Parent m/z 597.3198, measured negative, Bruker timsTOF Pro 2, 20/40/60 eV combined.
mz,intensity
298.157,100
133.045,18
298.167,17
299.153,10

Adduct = [2M-H]-
Formula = C17H21N3O2
Fragments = 298.157 C17H20N3O2-
